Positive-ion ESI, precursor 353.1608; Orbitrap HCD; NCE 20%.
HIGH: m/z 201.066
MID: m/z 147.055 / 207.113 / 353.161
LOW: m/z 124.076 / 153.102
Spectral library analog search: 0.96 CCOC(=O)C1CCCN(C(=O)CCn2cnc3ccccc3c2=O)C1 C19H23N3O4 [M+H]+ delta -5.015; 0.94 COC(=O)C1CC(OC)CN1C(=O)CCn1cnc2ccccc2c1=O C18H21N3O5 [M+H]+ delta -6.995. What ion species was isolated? [M+H]+. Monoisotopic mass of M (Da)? 352.1535. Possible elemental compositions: C19H20N4O3 (0.0 ppm), C17H22F2N4S (+0.6 ppm), C11H22ClFN8O2 (-0.9 ppm), C17H25N2O4P (-4.7 ppm); 30 CHNOPSFCl formulas within 5 ppm. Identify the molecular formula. C19H20N4O3. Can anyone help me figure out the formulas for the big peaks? 207.113 C11H15N2O2+, 201.066 C11H9N2O2+, 153.102 C8H13N2O+, 147.055 C8H7N2O+, 124.076 C7H10NO+. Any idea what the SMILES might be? c1cccc2c(=O)n(CCC(=O)N3CCCC3c3cc(C)on3)cnc12. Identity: 3-{3-[2-(5-methyl-1,2-oxazol-3-yl)pyrrolidin-1-yl]-3-oxopropyl}-3,4-dihydroquinazolin-4-one.
